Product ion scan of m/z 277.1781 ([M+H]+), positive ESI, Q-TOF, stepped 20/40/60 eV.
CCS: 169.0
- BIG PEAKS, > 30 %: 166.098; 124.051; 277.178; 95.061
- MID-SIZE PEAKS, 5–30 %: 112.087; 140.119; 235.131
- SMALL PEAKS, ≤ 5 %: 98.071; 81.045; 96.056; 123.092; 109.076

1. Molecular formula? C13H20N6O
2. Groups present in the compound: urea; pyrazole
3. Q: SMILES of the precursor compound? CC(C)c1nn(C)cc1NC(=O)NCCc1cn[nH]c1
